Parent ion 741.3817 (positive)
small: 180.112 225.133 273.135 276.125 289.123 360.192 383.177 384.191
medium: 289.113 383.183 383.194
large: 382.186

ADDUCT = [2M+Na]+
FORMULA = C18H25N5O3
FRAGMENTS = 382.186 C18H25N5NaO3+, 180.112 C9H14N3O+
SMILES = n1(C)nccc1C1C(CNC(=O)c2cc(C3CC3)no2)OCCN1CC
INSTRUMENT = Bruker timsTOF Pro 2
COLLISION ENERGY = 60 eV
CCS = 271.1
